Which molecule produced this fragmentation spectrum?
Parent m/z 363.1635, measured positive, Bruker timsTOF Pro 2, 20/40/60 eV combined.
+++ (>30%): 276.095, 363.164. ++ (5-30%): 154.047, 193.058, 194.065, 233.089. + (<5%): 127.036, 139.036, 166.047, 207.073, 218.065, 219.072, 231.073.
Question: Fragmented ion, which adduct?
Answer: [M+H]+
Question: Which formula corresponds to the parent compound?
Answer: C18H20F2N4O2
Question: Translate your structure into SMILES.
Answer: c1cc(-c2cn3c(n2)CCC(NC(=O)N2CCOCC2)C3)c(F)cc1F
